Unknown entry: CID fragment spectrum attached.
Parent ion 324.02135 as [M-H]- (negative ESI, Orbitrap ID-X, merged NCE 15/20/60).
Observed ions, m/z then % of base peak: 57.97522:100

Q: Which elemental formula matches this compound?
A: C13H12ClN3O3S
Q: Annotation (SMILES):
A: COc1ccc(Cl)cc1-c1cc(=O)[nH]c(=S)n1CC(N)=O
